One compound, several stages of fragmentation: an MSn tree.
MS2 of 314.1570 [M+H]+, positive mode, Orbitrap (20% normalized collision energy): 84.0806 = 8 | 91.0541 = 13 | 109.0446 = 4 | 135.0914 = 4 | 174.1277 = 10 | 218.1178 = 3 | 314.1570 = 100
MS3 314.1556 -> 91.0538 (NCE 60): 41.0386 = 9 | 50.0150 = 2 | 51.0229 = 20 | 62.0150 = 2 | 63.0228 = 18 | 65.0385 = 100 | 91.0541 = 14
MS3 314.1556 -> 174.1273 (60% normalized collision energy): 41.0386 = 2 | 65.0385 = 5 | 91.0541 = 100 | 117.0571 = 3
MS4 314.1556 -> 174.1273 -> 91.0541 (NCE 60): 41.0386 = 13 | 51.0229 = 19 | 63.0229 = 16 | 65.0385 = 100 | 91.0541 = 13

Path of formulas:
C19H24NOS+ -(C12H17NOS)-> C7H7+
C19H24NOS+ -(C7H8OS)-> C12H16N+ -(C5H9N)-> C7H7+
Question: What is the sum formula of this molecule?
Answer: C19H23NOS
Question: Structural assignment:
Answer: CSc1ccc(OC2CCN(Cc3ccccc3)CC2)cc1
